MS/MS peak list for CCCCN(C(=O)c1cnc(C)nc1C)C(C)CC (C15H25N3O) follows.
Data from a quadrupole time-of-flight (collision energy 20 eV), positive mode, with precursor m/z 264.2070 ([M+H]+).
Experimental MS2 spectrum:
72.0814  2 [C4H10N+]; 94.0292  3; 96.0449  17 [C5H6NO+]; 128.1437  42 [C8H18N+]; 130.1594  37 [C8H20N+]; 135.0557  47 [C7H7N2O+]; 137.0711  28 [C7H9N2O+]; 152.0820  4 [C7H10N3O+]; 208.1449  15 [C11H18N3O+]; 264.2071  100 [C15H26N3O+]
Collision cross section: 167.3
